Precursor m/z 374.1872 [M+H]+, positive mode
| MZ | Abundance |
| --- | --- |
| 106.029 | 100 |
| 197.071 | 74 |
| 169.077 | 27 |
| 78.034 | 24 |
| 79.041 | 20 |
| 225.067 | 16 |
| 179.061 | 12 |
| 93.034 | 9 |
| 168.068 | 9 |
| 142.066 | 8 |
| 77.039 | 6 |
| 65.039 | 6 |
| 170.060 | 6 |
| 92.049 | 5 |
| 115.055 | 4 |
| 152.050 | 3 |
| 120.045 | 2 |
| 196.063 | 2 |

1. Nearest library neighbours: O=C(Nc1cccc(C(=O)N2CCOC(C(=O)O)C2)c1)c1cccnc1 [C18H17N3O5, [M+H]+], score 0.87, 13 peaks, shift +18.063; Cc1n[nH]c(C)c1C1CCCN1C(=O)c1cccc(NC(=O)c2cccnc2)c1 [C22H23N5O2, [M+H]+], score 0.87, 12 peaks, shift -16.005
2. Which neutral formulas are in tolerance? C23H23N3O2 (+2.4 ppm), C11H27N5O9 (-2.6 ppm), C18H29FNO4P (-5.1 ppm), C14H31NO8S (+7.7 ppm); 67 CHNOPSFCl formulas within 10 ppm
3. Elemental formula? C23H23N3O2
4. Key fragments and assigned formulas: 225.067 C13H9N2O2+; 197.071 C12H9N2O+; 179.061 C12H7N2+; 169.077 C11H9N2+; 168.068 C11H8N2+; 106.029 C6H4NO+; 79.041 C5H5N+; 78.034 C5H4N+
5. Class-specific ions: 77.039 = phenyl
6. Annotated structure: CCCCN(C(=O)c1cccc(NC(=O)c2ccncc2)c1)c1ccccc1
7. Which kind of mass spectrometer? Bruker timsTOF Pro 2
8. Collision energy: 60 eV
9. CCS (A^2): 196.3
